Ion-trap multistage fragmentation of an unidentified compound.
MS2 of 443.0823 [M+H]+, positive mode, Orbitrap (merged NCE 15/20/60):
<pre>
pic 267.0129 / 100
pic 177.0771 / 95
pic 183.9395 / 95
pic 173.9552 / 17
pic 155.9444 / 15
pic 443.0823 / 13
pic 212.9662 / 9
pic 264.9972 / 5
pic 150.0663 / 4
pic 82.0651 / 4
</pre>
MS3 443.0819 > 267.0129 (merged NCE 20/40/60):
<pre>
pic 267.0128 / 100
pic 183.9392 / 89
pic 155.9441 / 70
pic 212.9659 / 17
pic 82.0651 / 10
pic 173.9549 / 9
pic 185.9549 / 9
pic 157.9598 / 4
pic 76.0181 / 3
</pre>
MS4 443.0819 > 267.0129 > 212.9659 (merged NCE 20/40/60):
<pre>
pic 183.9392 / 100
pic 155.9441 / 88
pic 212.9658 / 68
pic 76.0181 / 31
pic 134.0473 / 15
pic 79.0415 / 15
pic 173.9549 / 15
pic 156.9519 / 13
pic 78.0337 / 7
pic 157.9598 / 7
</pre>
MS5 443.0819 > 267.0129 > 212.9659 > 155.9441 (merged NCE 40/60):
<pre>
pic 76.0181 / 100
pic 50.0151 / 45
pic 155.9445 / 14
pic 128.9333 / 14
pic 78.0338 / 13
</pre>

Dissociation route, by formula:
C19H20BrN6O2+ -(C8H8N4O)-> C11H12BrN2O+ -(C4H6)-> C7H6BrN2O+ -(C2H3NO)-> C5H3BrN+
1. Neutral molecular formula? C19H19BrN6O2
2. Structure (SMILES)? Cn1cc(-c2cnc(OC3CCN(C(=O)c4cncc(Br)c4)CC3)nc2)cn1
